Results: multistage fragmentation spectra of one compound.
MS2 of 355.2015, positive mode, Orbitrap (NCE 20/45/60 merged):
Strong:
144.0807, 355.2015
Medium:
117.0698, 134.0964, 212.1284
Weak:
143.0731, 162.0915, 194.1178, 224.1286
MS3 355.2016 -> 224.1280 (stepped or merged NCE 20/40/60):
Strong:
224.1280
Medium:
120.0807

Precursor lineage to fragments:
C21H27N2O3+ -(C9H9N)-> C12H18NO3+
So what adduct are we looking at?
[M+H]+
Proposed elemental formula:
C21H26N2O3
2D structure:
C1CN2CC3CCC(O)C(C(=O)OC)C3CC2c2[nH]c3ccccc3c21
